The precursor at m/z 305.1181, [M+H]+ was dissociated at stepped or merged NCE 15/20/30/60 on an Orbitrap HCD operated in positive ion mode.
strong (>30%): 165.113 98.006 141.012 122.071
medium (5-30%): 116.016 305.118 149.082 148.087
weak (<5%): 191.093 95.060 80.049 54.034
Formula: C13H16N6OS
Smiles: O=C(NCc1nccs1)N1CCN(c2ncccn2)CC1
